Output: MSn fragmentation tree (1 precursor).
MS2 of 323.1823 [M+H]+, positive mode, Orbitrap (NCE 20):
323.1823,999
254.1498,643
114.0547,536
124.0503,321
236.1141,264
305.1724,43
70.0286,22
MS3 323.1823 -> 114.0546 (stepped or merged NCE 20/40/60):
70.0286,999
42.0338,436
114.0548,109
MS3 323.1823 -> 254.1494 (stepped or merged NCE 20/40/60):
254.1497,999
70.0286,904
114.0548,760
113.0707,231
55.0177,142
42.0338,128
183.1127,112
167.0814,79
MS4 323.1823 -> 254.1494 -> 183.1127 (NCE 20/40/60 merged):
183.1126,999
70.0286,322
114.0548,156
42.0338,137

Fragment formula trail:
C14H23N6O3+ -(C9H15N5O)-> C5H8NO2+
C14H23N6O3+ -(C2H3N3)-> C12H20N3O3+ -(C3H5NO)-> C9H15N2O2+
Give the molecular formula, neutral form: C14H22N6O3. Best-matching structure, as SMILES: N1(C(=O)CCn2cncn2)CCN(C(=O)N2CCOCC2)CC1.
